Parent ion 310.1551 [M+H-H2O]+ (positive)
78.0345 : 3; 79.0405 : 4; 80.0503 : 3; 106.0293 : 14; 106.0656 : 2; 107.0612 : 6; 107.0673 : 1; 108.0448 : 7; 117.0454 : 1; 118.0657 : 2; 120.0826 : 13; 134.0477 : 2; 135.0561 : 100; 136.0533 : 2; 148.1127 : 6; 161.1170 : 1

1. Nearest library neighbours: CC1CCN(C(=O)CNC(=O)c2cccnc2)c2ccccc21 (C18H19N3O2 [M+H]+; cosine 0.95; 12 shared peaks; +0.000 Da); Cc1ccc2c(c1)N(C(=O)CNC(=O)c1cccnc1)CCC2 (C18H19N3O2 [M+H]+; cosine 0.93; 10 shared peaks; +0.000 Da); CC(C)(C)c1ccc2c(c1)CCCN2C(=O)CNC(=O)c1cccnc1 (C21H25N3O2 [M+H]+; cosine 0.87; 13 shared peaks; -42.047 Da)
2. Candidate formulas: C18H21N3O3 (+0.3 ppm), C11H21N9OS (-1.8 ppm), C13H21F4N3O2 (+4.3 ppm), C18H24ClF2N (+5.7 ppm), C11H26FN5OS2 (+6.4 ppm); 37 CHNOPSFCl formulas within 10 ppm
3. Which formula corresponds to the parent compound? C18H21N3O3
4. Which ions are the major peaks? 135.0561 C7H7N2O+, 120.0826 C8H10N+, 106.0293 C6H4NO+
5. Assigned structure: Cc1ccccc1CN(C)C(=O)Cn1cnc2c(c1=O)COCC2
6. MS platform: Bruker timsTOF Pro 2
7. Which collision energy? 40 eV
8. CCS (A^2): 186.6
